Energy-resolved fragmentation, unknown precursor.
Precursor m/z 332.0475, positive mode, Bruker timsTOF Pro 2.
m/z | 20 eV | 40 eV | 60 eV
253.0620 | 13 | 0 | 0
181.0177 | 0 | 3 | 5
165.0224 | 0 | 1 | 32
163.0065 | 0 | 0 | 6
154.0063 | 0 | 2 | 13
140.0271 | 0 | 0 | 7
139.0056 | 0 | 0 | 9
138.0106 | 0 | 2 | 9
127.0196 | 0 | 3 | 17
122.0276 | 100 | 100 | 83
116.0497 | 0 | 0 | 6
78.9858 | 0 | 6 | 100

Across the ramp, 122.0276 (C3H8NO2S+) is the base peak at the low end and 78.9858 (CH3O2S+) at the high end.
{"adduct": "[M+H]+", "fragments": "154.0063 C5H4N3OS+, 122.0276 C3H8NO2S+, 78.9858 CH3O2S+", "formula": "C12H14ClN3O4S", "smiles": "COc1c(Cl)cccc1-c1noc(CN(C)S(C)(=O)=O)n1"}
